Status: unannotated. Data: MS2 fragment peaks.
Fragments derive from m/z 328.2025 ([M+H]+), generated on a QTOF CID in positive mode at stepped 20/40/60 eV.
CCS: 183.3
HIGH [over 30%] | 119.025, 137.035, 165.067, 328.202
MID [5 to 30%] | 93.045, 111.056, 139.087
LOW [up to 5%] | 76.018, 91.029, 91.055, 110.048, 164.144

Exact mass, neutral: 327.1947. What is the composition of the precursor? C19H26N3O2+. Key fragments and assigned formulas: 165.067 C8H9N2O2+, 137.035 C6H5N2O2+, 119.025 C6H3N2O+. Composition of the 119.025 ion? C6H3N2O+. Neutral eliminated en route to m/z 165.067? C11H17N. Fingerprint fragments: 91.055 = benzyl/tropylium. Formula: C19H25N3O2. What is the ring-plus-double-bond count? 9. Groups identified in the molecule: urea, benzene ring, pyridine. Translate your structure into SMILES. CCn1cc(NC(=O)NC(C)(C)CCc2ccccc2)ccc1=O.
